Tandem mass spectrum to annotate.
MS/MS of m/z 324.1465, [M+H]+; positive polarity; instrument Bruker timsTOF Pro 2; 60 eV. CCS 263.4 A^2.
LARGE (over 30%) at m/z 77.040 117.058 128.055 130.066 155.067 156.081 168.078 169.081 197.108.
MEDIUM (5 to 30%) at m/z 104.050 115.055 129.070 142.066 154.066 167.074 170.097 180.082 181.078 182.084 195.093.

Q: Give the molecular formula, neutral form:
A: C17H17N5O2
Q: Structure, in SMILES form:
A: c1ccccc1-n1nc(Cn2cnc(C(=O)OC)n2)c2c1CCC2
